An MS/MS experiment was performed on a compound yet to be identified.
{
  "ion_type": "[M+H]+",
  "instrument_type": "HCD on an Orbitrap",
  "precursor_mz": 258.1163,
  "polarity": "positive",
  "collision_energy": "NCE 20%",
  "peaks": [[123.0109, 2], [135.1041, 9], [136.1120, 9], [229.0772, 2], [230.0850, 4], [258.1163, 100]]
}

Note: [M+H]+ assumed; M = 258.1163 - 1.0073 = 257.1090 Da.
Formula: C12H19NO3S, +1.8 ppm, RDBE 4 (one of 6 candidates at 5 ppm).
Proposed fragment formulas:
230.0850 C10H16NO3S+, loss of ethylene (C2H4)
136.1120 C9H14N+, loss of C3H6O3S
135.1041 C9H13N+, loss of C3H7O3S
The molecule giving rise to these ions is CCN(CCCS(=O)(=O)O)c1cccc(C)c1 (C12H19NO3S).
